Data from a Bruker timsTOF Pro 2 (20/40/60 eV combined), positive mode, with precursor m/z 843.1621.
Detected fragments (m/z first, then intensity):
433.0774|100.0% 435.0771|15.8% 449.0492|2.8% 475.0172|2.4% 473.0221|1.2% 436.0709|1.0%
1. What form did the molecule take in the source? [2M+Na]+
2. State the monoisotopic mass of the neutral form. 410.0871
3. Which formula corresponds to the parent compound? C20H18N4O2S2
